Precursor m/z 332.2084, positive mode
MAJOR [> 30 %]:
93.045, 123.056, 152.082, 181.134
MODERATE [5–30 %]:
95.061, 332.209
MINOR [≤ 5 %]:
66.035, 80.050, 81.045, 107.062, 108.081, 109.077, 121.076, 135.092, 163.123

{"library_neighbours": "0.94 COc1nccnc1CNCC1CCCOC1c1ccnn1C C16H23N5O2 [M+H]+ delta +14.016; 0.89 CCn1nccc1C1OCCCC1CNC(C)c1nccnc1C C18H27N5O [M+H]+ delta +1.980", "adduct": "[M+H]+", "formula": "C17H25N5O2", "fragments": "181.134 C10H17N2O+, 152.082 C7H10N3O+, 135.092 C8H11N2+, 123.056 C6H7N2O+, 109.077 C6H9N2+, 95.061 C5H7N2+, 93.045 C5H5N2+, 81.045 C4H5N2+", "rdbe": "8", "smiles": "CCn1nccc1C1OCCCC1CNCc1nccnc1OC", "instrument": "Bruker timsTOF Pro 2", "collision_energy": "20/40/60 eV combined", "ccs": "179.7"}
